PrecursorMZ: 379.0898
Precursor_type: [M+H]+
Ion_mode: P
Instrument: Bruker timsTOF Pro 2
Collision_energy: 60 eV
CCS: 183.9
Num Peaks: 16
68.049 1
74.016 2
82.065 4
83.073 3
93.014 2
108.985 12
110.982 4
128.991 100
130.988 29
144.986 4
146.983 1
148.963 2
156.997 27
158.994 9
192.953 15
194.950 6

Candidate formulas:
C19H17F2O4P (-1.9 ppm), C15H20ClFN2O4S (+2.4 ppm), C13H22ClF3N2OS2 (+2.9 ppm), C15H23ClN2O3S2 (-3.5 ppm); 167 CHNOPSFCl formulas within 10 ppm
Q: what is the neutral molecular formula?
C15H20ClFN2O4S
What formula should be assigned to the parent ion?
C15H21ClFN2O4S+
Product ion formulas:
192.953 C6H3ClFO2S+, 82.065 C5H8N+
Structure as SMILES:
CCN(CC(=O)O)C1CCN(S(=O)(=O)c2cccc(Cl)c2F)CC1
